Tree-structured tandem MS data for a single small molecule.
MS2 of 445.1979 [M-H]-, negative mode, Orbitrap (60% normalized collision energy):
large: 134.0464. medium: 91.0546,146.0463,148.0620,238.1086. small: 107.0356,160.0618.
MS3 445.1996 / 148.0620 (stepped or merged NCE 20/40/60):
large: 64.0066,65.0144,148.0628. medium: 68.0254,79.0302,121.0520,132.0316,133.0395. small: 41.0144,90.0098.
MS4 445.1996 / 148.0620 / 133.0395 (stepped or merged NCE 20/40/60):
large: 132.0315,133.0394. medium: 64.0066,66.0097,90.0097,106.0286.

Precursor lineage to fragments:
C24H25N6O3-, minus C18H19NO3 gives C6H6N5-, minus CH3 gives C5H3N5-
Formula	C24H26N6O3
Smiles	COc1cc(OC)cc(C(=O)NCCn2ncc3c(NCCc4ccccc4)ncnc32)c1
